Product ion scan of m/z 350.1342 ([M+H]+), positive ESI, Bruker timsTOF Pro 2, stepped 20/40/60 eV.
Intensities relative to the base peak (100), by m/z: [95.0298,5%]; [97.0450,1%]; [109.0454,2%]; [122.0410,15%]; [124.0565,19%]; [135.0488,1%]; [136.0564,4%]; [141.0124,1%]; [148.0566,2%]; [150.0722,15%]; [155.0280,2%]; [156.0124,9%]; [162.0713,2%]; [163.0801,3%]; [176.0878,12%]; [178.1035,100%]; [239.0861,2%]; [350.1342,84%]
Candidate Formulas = C17H20FN3O2S (+2.6 ppm), C17H23N3OS2 (-3.8 ppm), C9H24FN5O4S2 (+4.4 ppm); 75 CHNOPSFCl formulas within 10 ppm
Formula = C17H20FN3O2S
Precursor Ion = C17H21FN3O2S+
Smiles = COCc1nc(C(=O)NC2CCN(c3ccc(F)cc3)CC2)cs1
